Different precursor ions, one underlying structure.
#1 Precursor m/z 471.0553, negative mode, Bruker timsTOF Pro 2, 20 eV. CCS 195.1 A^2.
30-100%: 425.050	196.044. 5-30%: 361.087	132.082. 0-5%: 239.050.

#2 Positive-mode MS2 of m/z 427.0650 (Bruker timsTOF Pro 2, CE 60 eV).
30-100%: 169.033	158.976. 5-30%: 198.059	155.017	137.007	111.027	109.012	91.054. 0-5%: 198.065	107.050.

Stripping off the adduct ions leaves 426.0571 from 471.0553 as [M+HCOO]-; 426.0577 from 427.0650 as [M+H]+.
1. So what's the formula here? C19H20Cl2N2O3S
2. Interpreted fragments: from the [M+HCOO]- precursor, 425.050 C19H19Cl2N2O3S-, 196.044 C9H10NO2S-, 132.082 C9H10N-
3. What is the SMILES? c1(Cl)ccc(CC(C)NC(=O)N2CCS(=O)(=O)c3ccccc3C2)c(Cl)c1
